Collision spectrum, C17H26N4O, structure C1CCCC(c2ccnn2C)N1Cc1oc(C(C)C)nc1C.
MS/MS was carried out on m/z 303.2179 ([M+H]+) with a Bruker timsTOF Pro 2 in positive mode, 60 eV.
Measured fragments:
**above 30% of base peak** 94.0664 [C6H8N+]; 108.0818 [C7H10N+]; 138.0923 [C8H12NO+]
**5-30%** 80.0511 [C5H6N+]; 81.0587 [C5H7N+]; 82.0660 [C5H8N+]; 83.0615 [C4H7N2+]; 84.0815 [C5H10N+]; 93.0708; 96.0453 [C5H6NO+]; 96.0816 [C6H10N+]; 110.0610 [C6H8NO+]; 110.0976 [C7H12N+]; 123.0686
**below 5%** 70.0664 [C4H8N+]; 77.0392 [C6H5+]; 91.0557; 95.0611 [C5H7N2+]; 121.0659 [C8H9O+]; 122.0608 [C7H8NO+]
